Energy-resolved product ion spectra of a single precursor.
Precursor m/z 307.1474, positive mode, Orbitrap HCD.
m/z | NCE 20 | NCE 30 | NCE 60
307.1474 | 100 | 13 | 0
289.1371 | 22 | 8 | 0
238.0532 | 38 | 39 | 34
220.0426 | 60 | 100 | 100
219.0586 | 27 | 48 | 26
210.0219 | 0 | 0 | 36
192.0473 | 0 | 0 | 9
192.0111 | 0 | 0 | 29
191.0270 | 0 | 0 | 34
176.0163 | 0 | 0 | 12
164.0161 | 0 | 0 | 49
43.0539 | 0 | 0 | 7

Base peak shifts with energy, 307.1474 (C16H23N2O2S+) first, then 220.0426 (C11H10NO2S+) at the top of the ramp.
adduct: [M+H]+
formula: C16H22N2O2S
smiles: CCn1ccc2sc(C)c(C(=O)NCCC(C)C)c2c1=O
